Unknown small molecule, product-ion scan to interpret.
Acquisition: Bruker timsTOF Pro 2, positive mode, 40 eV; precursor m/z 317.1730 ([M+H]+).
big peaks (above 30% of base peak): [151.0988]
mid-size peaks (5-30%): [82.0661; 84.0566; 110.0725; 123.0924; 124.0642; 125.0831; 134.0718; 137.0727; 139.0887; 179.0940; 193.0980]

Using [M+H]+, the arithmetic 317.1730 - 1.0073 gives 316.1657 Da for M.
Within 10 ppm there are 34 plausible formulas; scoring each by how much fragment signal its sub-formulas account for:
C12H21FN6O3 -0.6 ppm, 100%
C13H25N4O3P -2.2 ppm, 100%
C15H20N6O2 +3.0 ppm, 100%
Tied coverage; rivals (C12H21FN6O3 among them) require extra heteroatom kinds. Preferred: C15H20N6O2, +3.0 ppm, RDBE 9.
Identify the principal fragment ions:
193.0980 C10H13N2O2+, loss of C5H8N4
179.0940 C8H11N4O+, loss of C7H10N2O
151.0988 C7H11N4+, loss of C8H10N2O2
139.0887 C7H11N2O+, loss of C8H10N4O
137.0727 C7H9N2O+, loss of C8H12N4O
125.0831 C5H9N4+, loss of C10H12N2O2
110.0725 C5H8N3+, loss of C10H13N3O2
84.0566 C3H6N3+, loss of C12H15N3O2
82.0661 C5H8N+, loss of C10H13N5O2
Rough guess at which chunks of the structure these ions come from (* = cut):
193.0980 *CC(*)C(=O)N(C)c1ccc(OC)nc1
179.0940 *C(=O)C1Cn2c(C)nnc2CN1C
151.0988 *C1Cn2c(C)nnc2CN1C
139.0887 *N(C)c1ccc(OC)nc1
Final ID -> N(C)(C(=O)C1Cn2c(C)nnc2CN1C)c1ccc(OC)nc1 | C15H20N6O2
